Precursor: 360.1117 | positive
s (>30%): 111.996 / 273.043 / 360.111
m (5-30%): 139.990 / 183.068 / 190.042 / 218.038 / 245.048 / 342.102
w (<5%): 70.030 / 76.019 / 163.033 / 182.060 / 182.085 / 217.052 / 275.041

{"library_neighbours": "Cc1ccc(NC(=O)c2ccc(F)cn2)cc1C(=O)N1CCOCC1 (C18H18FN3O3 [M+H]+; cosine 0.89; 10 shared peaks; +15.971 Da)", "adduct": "[M+H]+", "candidate_formulas": "C12H22FNO8S (-1.6 ppm), C18H18ClN3O3 (+2.1 ppm), C19H21NO2S2 (+8.5 ppm); 92 CHNOPSFCl formulas within 10 ppm", "formula": "C18H18ClN3O3", "fragments": "342.102 C18H17ClN3O2+, 273.043 C14H10ClN2O2+, 245.048 C13H10ClN2O+, 139.990 C6H3ClNO+, 111.996 C5H3ClN+", "neutral_losses": "H2O (water) to 342.102, C4H9NO (morpholine) to 273.043", "smiles": "Cc1ccc(NC(=O)c2ccc(Cl)cn2)cc1C(=O)N1CCOCC1", "instrument": "Bruker timsTOF Pro 2", "collision_energy": "20/40/60 eV combined", "ccs": "189.8"}
